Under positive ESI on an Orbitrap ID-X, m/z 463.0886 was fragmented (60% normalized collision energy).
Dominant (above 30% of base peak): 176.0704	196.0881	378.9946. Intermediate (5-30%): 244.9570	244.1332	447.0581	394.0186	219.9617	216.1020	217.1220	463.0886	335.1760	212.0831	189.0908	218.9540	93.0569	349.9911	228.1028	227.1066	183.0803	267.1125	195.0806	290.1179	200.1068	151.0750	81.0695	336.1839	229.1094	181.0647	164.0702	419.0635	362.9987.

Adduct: [M+H]+
Formula: C21H23IN2O2
Name: N-(6,7-dimethoxy-3,4-dihydrospiro[isoquinoline-3,1'-cyclopentane]-1(2H)-ylidene)-4-iodoaniline
Smiles: COc1cc2c(cc1OC)C(Nc1ccc(I)cc1)=NC1(CCCC1)C2
